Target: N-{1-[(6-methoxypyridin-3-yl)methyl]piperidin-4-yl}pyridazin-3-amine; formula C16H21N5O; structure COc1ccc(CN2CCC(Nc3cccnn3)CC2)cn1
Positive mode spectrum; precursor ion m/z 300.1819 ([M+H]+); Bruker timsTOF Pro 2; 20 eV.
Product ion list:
122.060; 92 [C7H8NO+]
203.119; 7 [C12H15N2O+]
205.135; 7 [C12H17N2O+]
300.182; 100 [C16H22N5O+]
Collision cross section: 170.2
